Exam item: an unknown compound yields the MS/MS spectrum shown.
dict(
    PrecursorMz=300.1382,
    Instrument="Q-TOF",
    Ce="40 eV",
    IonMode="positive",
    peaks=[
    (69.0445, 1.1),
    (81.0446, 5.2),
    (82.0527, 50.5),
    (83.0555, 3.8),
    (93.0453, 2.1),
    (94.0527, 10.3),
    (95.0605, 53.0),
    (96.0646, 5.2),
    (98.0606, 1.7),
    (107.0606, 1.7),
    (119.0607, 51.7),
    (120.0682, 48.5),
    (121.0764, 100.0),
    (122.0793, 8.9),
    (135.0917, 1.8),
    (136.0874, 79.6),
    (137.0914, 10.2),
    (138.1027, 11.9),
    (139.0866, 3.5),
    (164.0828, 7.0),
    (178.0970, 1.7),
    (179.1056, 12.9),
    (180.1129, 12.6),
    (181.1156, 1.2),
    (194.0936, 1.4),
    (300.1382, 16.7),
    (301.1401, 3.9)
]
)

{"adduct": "[M+H]+", "formula": "C13H21N3O3S", "smiles": "CC(C)CS(=O)(=O)CC(=O)NC1CCc2nccn2C1"}
